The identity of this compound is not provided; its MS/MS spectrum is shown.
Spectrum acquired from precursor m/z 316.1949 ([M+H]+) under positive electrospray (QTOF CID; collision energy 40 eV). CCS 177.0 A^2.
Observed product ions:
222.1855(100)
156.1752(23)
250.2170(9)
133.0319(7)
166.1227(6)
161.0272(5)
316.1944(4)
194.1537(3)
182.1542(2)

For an [M+H]+ ion, the uncharged species has mass 316.1949 - 1.0073 = 315.1876 Da.
Within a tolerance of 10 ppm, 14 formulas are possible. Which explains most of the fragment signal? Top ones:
C14H23F2N5O +1.8 ppm, 94%
C11H24F3N5O2 -1.9 ppm, 82%
C16H29NO3S +2.6 ppm, 100%
C11H27F2N5OS -8.9 ppm, 87%
C16H26FNO4 +9.6 ppm, 87%
Flag: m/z 250.2170 has no C14H23F2N5O-derived formula; C16H29NO3S gives C16H28NO+.
Fragments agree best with C16H29NO3S, which has 3 rings plus double bonds and a +2.6 ppm error.
Interpreting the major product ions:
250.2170 C16H28NO+, loss of H2O2S
222.1855 C14H24NO+, loss of C2H6O2S
166.1227 C10H16NO+, loss of C6H14O2S
156.1752 C10H22N+, loss of C6H8O3S
133.0319 C5H9O2S+, loss of C11H21NO
Putative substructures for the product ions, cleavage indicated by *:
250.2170 *CCC(C*)CC(=O)N1CCCC(C(C)(C)C)CC1
156.1752 *N1CCCC(C(C)(C)C)CC1
133.0319 *CC1CCS(=O)(=O)C1
We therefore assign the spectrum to CC(C)(C)C1CCCN(C(=O)CC2CCS(=O)(=O)C2)CC1, a compound of formula C16H29NO3S.
